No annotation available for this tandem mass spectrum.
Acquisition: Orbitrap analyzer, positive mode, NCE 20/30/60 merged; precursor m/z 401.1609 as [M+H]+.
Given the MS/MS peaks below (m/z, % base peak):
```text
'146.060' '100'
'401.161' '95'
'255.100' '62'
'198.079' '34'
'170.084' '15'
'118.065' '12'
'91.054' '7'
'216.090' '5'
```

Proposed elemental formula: C23H20N4O3. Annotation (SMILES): CN1C(=O)C(c2c(-c3ccccc3)[nH]c3c2c(=O)n(C)c(=O)n3C)c2ccccc21.
